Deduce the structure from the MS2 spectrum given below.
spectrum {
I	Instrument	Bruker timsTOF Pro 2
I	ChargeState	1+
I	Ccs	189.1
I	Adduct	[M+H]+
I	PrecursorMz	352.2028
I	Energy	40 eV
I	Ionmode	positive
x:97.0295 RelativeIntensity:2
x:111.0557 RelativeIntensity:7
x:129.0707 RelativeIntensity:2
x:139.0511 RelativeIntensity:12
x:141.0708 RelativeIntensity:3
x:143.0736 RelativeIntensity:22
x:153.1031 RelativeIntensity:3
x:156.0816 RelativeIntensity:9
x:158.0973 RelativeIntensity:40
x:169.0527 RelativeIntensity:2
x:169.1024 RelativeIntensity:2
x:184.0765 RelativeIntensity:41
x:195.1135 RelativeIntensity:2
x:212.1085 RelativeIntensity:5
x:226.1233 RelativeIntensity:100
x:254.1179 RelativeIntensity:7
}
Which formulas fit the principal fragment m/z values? 226.1233 C15H16NO+, 184.0765 C12H10NO+, 158.0973 C11H12N+, 143.0736 C10H9N+, 139.0511 C6H7N2O2+
Note: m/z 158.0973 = C11H12N+
Write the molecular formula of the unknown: C21H25N3O2
What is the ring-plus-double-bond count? 11
Identify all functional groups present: amide, benzene ring
Structure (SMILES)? CN(C(=O)CCCc1nc(C(C)(C)C)no1)c1cccc2ccccc12
